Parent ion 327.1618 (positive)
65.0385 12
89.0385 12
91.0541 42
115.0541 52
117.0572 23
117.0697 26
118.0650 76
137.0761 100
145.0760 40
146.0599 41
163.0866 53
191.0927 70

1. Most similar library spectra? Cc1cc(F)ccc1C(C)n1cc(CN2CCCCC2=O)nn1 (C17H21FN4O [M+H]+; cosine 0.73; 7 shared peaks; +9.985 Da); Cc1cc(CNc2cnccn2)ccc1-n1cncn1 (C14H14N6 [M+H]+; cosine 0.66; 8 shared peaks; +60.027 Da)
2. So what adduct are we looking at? [M+H]+
3. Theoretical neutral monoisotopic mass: 326.1543
4. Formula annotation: C18H19FN4O
5. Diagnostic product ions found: 91.0541 = benzyl/tropylium
6. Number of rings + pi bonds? 11
7. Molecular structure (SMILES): Cc1cc(F)ccc1C(C)n1cc(CC(O)c2ccccn2)nn1
8. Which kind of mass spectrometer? Orbitrap ID-X, MSn scans merged into one pseudo-MS2
9. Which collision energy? merged NCE 15/20/30/40/60
